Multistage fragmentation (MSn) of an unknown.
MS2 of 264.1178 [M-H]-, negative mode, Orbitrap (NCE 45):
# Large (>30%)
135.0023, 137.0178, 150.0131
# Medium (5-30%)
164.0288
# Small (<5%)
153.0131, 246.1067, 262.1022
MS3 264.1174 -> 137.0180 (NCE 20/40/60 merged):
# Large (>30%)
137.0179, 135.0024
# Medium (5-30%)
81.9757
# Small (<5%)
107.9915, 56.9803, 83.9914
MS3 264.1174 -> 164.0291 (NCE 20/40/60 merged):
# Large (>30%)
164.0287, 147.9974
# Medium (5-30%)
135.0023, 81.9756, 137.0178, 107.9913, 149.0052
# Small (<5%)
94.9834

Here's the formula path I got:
C13H18N3OS- -(C7H13NO)-> C6H5N2S-
C13H18N3OS- -(C6H12O)-> C7H6N3S-
Q: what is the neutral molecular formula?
C13H19N3OS
Q: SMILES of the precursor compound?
CC(C)(C)CC(O)CNc1ncnc2ccsc12
